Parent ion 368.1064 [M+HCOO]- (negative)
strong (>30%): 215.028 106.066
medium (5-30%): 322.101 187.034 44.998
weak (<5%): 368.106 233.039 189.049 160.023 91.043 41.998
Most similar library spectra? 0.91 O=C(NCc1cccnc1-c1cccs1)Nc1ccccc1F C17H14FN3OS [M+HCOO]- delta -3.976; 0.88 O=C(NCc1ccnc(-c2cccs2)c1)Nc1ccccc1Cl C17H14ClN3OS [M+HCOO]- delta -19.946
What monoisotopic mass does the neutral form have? 323.1092
Possible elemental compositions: C15H15F2N3O3 (+0.2 ppm), C8H15F2N9OS (-2.0 ppm), C18H17N3OS (-3.2 ppm); 29 CHNOPSFCl formulas within 5 ppm
What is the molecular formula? C18H17N3OS
How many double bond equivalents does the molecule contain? 12
Tentative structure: c1(C)cccc(NC(=O)NCc2cncc(-c3ccsc3)c2)c1
Which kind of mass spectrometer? Orbitrap ID-X, MSn scans merged into one pseudo-MS2
CE: stepped or merged NCE 15/20/40/60
